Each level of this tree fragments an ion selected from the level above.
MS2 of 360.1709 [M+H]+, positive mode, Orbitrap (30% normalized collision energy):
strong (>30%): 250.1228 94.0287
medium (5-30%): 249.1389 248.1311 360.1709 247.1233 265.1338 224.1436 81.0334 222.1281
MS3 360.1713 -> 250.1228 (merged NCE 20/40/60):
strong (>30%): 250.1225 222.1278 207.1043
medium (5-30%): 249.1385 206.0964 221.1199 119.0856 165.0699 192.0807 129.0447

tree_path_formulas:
C22H22N3O2+ -(C5H6N2O)-> C17H16NO+
Formula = C22H21N3O2
Smiles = Cc1cc2c(cc1C)CN(c1cccc(C(=O)NN=Cc3ccco3)c1)C2
